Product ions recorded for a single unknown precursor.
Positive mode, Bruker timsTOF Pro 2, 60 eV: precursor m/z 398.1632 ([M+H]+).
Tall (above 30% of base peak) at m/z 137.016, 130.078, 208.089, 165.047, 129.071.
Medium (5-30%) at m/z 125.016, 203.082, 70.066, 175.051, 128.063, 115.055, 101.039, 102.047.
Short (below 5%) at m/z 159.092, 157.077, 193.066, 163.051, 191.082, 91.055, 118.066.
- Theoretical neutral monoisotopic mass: 397.1557
- Identify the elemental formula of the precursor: C22H25ClN3O2+
- Which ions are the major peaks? 208.089 C12H15ClN+, 203.082 C11H11N2O2+, 165.047 C10H10Cl+, 137.016 C8H6Cl+, 130.078 C10H10+, 129.071 C10H9+, 125.016 C7H6Cl+, 70.066 C4H8N+
- Seeing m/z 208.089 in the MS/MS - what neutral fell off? C10H10N2O2
- Empirical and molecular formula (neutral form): C22H24ClN3O2
- Candidate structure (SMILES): CCn1c(CN2CCC(c3ccc(Cl)cc3)CC2)nc2cc(C(=O)O)ccc21
